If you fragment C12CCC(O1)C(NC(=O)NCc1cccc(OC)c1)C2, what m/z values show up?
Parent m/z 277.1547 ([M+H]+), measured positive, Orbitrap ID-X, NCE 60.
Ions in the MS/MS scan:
LARGE (> 30 %): 91.054	121.065
MEDIUM (5–30 %): 65.039	79.054	95.049	97.065
SMALL (≤ 5 %): 67.054	77.039	78.047	96.081	105.045	106.042	114.092
